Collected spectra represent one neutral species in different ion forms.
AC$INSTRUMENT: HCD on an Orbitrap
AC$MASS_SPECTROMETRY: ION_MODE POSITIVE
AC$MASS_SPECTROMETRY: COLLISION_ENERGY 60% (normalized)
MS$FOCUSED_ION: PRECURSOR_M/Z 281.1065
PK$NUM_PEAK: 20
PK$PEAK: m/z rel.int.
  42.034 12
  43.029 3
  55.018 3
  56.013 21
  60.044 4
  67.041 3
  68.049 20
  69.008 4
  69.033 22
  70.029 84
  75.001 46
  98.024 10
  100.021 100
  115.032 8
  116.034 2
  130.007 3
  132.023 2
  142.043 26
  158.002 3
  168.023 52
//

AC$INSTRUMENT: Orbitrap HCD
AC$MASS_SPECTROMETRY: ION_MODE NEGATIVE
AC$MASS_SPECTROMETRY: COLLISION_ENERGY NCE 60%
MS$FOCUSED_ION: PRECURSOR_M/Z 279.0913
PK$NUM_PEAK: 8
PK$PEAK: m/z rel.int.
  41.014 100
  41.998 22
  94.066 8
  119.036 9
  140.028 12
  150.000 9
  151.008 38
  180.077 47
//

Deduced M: 280.0992 from 281.1065 as [M+H]+; 280.0986 from 279.0913 as [M-H]-.
Formula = C12H16N4O2S
Fragments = from the [M-H]- precursor, 151.008 C5H3N4S-; 150.000 C5H2N4S-; 140.028 C5H6N3S-; 41.998 CNO-; 41.014 CHN2-
Smiles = n1sc(NC(=O)N2CCC3(O)CC3C2)nc1C1CC1
